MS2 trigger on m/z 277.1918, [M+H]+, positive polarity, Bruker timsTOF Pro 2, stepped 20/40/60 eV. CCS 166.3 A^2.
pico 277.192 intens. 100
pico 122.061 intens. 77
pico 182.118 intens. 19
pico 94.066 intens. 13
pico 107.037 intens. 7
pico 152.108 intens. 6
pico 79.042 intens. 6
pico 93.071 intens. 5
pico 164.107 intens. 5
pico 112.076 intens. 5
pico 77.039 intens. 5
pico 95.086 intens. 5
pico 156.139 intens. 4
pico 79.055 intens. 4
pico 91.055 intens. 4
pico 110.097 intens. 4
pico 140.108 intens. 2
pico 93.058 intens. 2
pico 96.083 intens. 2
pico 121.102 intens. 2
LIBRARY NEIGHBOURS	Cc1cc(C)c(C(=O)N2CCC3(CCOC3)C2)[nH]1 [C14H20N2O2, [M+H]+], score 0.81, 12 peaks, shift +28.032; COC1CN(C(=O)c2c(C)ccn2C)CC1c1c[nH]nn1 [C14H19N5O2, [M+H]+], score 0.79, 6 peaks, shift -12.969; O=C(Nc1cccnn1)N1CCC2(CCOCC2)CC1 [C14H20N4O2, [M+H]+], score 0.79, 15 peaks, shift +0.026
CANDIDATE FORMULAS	C13H25FN2O3 (-1.4 ppm), C16H24N2O2 (+2.7 ppm), C14H29O3P (-3.3 ppm), C13H28N2O2S (-9.5 ppm); 8 CHNOPSFCl formulas within 10 ppm
FORMULA	C16H24N2O2
PRECURSOR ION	C16H25N2O2+
FRAGMENTS	182.118 C10H16NO2+, 122.061 C7H8NO+, 94.066 C6H8N+
GROUPS	amide; pyrrolidine
SMILES	CCc1[nH]ccc1C(=O)N1CCC2(CCOCC2)C1C
NAME	2-(2-ethyl-1H-pyrrole-3-carbonyl)-1-methyl-8-oxa-2-azaspiro[4.5]decane
